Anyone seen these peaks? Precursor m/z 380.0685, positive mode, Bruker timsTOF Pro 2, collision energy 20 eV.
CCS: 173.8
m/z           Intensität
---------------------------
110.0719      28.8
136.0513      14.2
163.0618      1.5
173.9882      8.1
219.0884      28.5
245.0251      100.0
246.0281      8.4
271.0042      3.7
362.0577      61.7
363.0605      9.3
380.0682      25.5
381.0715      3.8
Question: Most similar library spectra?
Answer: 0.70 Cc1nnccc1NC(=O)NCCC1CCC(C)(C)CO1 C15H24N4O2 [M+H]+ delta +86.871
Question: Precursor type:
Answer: [M+H]+
Question: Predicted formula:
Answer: C16H15Cl2N5O2
Question: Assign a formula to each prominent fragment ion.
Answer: 362.0577 C16H14Cl2N5O+, 245.0251 C10H11Cl2N2O+, 219.0884 C10H11N4O2+, 136.0513 C6H6N3O+, 110.0719 C5H8N3+
Question: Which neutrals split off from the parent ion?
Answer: H2O (water) to 362.0577
Question: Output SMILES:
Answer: O=C(NCc1ccncn1)NC1CCN(c2ccc(Cl)cc2Cl)C1=O
